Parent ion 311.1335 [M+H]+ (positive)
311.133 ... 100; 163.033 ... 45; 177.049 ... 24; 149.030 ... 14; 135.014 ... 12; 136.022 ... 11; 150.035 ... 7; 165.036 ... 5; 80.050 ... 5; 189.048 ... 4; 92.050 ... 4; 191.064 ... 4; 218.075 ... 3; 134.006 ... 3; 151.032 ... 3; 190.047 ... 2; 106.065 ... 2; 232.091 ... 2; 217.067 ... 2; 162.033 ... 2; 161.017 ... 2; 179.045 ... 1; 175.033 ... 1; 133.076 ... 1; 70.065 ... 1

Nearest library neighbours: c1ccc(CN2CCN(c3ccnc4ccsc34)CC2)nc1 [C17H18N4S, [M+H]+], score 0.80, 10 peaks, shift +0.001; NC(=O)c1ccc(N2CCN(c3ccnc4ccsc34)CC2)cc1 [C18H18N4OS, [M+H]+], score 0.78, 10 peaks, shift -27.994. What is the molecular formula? C17H18N4S. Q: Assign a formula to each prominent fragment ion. 177.049 C9H9N2S+; 163.033 C8H7N2S+; 136.022 C7H6NS+; 135.014 C7H5NS+; 80.050 C5H6N+. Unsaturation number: 11. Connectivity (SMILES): c1cc(CN2CCN(c3ccnc4ccsc34)CC2)ccn1. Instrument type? Bruker timsTOF Pro 2. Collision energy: 20/40/60 eV combined. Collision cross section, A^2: 176.7.
